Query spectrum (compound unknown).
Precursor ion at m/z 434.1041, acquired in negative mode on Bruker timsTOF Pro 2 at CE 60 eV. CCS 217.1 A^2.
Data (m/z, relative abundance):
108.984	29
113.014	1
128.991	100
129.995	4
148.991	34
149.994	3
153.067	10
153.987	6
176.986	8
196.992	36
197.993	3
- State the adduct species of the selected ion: [M-H]-
- Monoisotopic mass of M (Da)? 435.1110
- The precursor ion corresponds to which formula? C19H18ClFN5O4-
- Assign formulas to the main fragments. 196.992 C8H3ClFN2O-; 148.991 C7H2ClN2-; 128.991 C6H3ClF-
- State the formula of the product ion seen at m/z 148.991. C7H2ClN2-
- How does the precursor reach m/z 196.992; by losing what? C11H15N3O3
- Formula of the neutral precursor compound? C19H19ClFN5O4
- Double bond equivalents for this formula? 12
- Moieties: amide, imide, urea, benzene ring, aryl fluoride, aryl chloride
- Candidate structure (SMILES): O=C(CCN1C(=O)NC2(CCCC2)C1=O)NCc1noc(-c2ccc(Cl)cc2F)n1
